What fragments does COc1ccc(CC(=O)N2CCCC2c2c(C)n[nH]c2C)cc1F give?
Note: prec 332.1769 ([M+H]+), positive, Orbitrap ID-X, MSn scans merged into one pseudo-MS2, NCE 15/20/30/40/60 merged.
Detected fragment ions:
strong (>30%): 70.0649 [C4H8N+] 332.1768 [C18H23FN3O2+]
medium (5-30%): 139.0551 [C8H8FO+] 236.1082 [C13H15FNO2+] 187.0501
weak (<5%): 130.0287 [C8H4NO+] 149.1070 [C9H13N2+] 90.0338 [C6H4N+]
